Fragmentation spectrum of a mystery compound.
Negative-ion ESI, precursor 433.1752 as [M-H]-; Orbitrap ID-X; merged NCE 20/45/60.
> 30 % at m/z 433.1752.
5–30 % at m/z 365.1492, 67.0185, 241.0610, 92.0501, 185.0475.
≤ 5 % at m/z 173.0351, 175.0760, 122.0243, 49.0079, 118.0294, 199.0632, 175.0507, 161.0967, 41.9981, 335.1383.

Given [M-H]-, one obtains M = 433.1752 + 1.0073 = 434.1825 Da.
Tolerance 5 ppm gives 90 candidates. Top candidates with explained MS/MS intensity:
C18H23FN8O4 -0.4 ppm, 100%
C19H27N6O4P -1.5 ppm, 100%
C25H26N2O5 -3.9 ppm, 100%
Result: C25H26N2O5 (-3.9 ppm, RDBE 14). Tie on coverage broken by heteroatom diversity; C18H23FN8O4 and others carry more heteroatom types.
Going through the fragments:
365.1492 C21H21N2O4-, loss of C4H4O
241.0610 C13H9N2O3-, loss of C12H16O2
185.0475 C11H7NO2-, loss of C14H18NO3
92.0501 C6H6N-, loss of C19H19NO5
67.0185 C4H3O-, loss of C21H22N2O4
Which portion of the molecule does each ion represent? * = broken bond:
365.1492 *C(=O)Nc1ccc(C(=O)NCC2(c3ccc(OC)cc3)CCOCC2)cc1
241.0610 *CNC(=O)c1ccc(NC(=O)c2ccco2)cc1
185.0475 *c1ccc(NC(=O)c2ccco2)cc1
92.0501 *Nc1ccc(*)cc1
Identified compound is JW 55; C25H26N2O5; COc1ccc(C2(CNC(=O)c3ccc(NC(=O)c4ccco4)cc3)CCOCC2)cc1
Any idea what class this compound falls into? Anilides
